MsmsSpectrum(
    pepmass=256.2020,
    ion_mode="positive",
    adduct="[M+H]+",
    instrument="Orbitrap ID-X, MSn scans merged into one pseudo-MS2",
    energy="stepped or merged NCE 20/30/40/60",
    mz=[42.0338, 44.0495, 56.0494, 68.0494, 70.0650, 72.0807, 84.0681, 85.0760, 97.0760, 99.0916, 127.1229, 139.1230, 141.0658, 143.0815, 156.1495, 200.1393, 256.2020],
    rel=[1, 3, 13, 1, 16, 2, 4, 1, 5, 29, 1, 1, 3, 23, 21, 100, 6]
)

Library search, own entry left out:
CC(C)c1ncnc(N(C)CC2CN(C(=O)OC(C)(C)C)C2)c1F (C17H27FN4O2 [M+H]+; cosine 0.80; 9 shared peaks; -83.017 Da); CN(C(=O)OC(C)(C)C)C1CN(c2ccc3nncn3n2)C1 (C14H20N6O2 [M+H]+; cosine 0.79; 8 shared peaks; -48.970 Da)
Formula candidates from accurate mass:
C13H25N3O2 (+0.2 ppm)
State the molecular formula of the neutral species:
C13H25N3O2
Main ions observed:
200.1393 C9H18N3O2+; 156.1495 C8H18N3+; 143.0815 C6H11N2O2+; 99.0916 C5H11N2+; 97.0760 C5H9N2+; 84.0681 C4H8N2+; 70.0650 C4H8N+; 56.0494 C3H6N+
Top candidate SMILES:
CC(C)(C)OC(=O)N1CCN(CC2CNC2)CC1
